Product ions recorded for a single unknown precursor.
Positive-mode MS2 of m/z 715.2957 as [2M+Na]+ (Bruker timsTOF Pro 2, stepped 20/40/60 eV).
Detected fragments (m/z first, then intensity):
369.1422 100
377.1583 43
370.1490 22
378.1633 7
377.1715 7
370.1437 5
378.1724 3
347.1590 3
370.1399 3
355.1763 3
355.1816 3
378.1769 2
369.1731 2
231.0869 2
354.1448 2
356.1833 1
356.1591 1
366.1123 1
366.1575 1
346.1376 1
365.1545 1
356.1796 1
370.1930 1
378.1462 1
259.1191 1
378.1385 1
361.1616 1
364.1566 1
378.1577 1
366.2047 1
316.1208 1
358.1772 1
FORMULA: C18H22N2O5
SMILES: C1(C(=O)N2CCOC(C(=O)O)C2)CC(=O)N(Cc2ccc(C)cc2)C1
